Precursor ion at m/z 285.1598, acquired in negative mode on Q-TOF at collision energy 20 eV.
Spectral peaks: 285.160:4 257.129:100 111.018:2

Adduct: [M-H]-
Neutral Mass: 286.1681
Candidate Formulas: C12H22F4N2O (+0.9 ppm), C17H22N2O2 (-3.7 ppm), C8H24FN6O2P (-4.1 ppm), C14H23FN2O3 (-7.7 ppm), C15H27O3P (-9.5 ppm); 15 CHNOPSFCl formulas within 10 ppm
Formula: C17H22N2O2
Smiles: Cc1cc(C)cc(CC(C)N2C(=O)NC3(CCC3)C2=O)c1
Name: 7-[1-(3,5-dimethylphenyl)propan-2-yl]-5,7-diazaspiro[3.4]octane-6,8-dione
